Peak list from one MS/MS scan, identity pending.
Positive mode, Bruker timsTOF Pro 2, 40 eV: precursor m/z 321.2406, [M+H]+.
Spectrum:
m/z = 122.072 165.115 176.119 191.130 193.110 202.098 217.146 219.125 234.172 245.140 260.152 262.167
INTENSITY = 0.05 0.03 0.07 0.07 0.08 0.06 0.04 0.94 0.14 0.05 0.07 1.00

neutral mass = 320.2325
precursor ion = C16H29N6O+
fragments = 262.167 C13H20N5O+, 260.152 C13H18N5O+, 234.172 C12H20N5+, 219.125 C11H15N4O+, 202.098 C11H12N3O+, 193.110 C9H13N4O+, 191.130 C10H15N4+, 176.119 C10H14N3+
formula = C16H28N6O
rdbe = 6
groups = secondary amine, aniline nitrogen, urea, piperidine, piperazine, pyrazole
name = N-ethyl-N-methyl-3-[5-(piperazin-1-yl)-1H-pyrazol-3-yl]piperidine-1-carboxamide
smiles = CCN(C)C(=O)N1CCCC(c2cc(N3CCNCC3)[nH]n2)C1
